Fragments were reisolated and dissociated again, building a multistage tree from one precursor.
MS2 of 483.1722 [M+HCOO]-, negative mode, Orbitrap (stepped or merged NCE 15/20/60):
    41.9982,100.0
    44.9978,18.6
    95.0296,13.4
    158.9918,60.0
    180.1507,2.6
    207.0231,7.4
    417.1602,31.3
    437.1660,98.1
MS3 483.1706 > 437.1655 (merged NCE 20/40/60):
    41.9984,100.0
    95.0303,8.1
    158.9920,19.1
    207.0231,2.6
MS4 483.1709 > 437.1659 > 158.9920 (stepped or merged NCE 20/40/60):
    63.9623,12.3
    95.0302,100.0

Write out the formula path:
C21H28FN4O6S- -(CH2O2)-> C20H26FN4O4S- -(C14H22N4O2)-> C6H4FO2S-
Question: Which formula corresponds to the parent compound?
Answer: C20H27FN4O4S
Question: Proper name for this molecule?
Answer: 3-[2-(4-FLUOROBENZENESULFONYL)ETHYL]-N-[3-(3-METHYLPIPERIDIN-1-YL)PROPYL]-1,2,4-OXADIAZOLE-5-CARBOXAMIDE
Question: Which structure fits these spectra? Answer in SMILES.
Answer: CC1CCCN(CCCNC(=O)c2nc(CCS(=O)(=O)c3ccc(F)cc3)no2)C1
